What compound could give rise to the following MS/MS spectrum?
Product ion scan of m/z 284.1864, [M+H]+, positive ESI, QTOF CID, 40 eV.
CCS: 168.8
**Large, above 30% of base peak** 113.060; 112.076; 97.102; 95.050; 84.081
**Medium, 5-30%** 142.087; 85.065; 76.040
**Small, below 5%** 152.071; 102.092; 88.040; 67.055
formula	C15H25NO4
smiles	CC1CCC(OCC(=O)NC(C)(C(=O)O)C2CC2)CC1
name	2-cyclopropyl-2-{2-[(4-methylcyclohexyl)oxy]acetamido}propanoic acid
